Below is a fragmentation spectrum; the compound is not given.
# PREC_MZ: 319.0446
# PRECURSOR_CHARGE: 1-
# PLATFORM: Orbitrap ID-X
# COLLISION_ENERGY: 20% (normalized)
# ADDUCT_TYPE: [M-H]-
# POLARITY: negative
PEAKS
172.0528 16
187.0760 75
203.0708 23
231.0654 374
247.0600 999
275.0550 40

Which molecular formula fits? C15H12O8. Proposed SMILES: COc1cc(O)c(C(=O)O)c(-c2c(C)cc(C(=O)O)oc2=O)c1. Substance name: alternarian acid.
